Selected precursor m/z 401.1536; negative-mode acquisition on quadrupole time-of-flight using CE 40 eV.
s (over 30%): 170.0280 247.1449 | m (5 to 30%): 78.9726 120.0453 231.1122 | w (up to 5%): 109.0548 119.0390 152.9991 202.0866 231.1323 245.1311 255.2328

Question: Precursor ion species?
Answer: [M-H]-
Question: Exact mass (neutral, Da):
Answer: 402.1613
Question: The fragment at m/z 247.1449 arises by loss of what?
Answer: C7H6O2S
Question: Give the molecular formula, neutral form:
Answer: C21H26N2O4S
Question: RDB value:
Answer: 10
Question: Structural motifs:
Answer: amide; methoxy; sulfonamide; benzene ring; piperidine
Question: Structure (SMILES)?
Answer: COc1ccc(CNC(=O)C2CCN(S(=O)(=O)Cc3ccccc3)CC2)cc1
